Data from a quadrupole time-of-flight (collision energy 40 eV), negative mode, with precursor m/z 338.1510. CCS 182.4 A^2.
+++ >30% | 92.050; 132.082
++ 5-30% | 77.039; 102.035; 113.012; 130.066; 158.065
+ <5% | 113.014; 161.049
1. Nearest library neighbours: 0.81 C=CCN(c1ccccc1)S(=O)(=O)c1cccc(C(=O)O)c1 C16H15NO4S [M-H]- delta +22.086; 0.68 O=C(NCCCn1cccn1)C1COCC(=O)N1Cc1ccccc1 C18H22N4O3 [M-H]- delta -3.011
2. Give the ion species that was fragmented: [M-H]-
3. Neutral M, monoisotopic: 339.1583
4. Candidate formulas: C19H21N3O3 (0.0 ppm), C11H25N5O5S (+1.9 ppm), C9H22FN9O2S (-5.4 ppm), C13H23F2N3O5 (-6.8 ppm), C10H26N7O2PS (-6.9 ppm); 45 CHNOPSFCl formulas within 10 ppm
5. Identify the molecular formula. C19H21N3O3
6. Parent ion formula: C19H20N3O3-
7. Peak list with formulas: 132.082 C9H10N-, 130.066 C9H8N-, 102.035 C7H4N-, 92.050 C6H6N-, 77.039 C6H5-
8. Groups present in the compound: amide, lactam, benzene ring, pyridine, morpholine
9. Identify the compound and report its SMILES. O=C(NCCc1ccccn1)C1COCC(=O)N1Cc1ccccc1
10. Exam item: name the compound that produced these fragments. 4-benzyl-5-oxo-N-[2-(pyridin-2-yl)ethyl]morpholine-3-carboxamide
